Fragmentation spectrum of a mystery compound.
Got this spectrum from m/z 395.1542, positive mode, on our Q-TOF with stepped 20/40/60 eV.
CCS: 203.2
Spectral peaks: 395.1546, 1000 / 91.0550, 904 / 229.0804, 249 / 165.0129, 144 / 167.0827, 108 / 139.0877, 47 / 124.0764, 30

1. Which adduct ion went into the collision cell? [M+H]+
2. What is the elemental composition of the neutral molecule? C21H22N4O2S
3. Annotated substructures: amide; lactam; benzene ring; piperidine; thiophene; pyrazole
4. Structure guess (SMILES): O=C(c1cc2c(C)nn(Cc3ccccc3)c2s1)N1CCCC2C(=O)NCC21
